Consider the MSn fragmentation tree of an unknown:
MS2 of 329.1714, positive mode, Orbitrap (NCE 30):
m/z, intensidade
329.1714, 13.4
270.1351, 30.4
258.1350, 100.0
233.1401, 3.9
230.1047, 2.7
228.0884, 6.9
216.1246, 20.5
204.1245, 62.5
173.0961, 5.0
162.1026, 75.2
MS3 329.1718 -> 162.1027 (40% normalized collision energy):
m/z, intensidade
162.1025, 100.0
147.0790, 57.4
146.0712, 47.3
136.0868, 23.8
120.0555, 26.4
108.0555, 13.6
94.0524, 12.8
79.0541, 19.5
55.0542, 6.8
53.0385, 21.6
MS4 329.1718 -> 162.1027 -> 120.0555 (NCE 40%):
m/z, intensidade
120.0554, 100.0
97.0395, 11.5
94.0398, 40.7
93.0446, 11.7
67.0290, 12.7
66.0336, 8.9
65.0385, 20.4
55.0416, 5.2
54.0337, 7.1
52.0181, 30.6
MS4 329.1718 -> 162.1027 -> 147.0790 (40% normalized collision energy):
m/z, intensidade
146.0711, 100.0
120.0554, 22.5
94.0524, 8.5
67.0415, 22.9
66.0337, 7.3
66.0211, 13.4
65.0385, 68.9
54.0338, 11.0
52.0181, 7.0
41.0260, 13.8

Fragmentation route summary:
C16H21N6O2+ -(C7H9N3O2)-> C9H12N3+ -(C3H6)-> C6H6N3+
C16H21N6O2+ -(C7H9N3O2)-> C9H12N3+ -(CH3)-> C8H9N3+
{"adduct": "[M+H]+", "formula": "C16H20N6O2", "smiles": "n1(-c2ncccn2)nc(C(C)C)cc1NC(=O)C1CN(C(C)=O)C1"}
